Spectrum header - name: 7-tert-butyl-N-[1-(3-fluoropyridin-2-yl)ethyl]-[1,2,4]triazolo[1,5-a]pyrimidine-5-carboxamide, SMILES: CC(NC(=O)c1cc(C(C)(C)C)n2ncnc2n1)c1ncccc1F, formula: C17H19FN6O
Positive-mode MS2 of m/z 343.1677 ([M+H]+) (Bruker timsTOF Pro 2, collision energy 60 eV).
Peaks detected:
tall: [124.0562]
medium: [76.0180 77.0385 96.0245 98.0403 104.0498 119.0355 175.0982 190.0729 205.0963]
short: [78.0351 84.0370 97.0449 164.0569 178.0851 204.0884]
CCS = 188.1
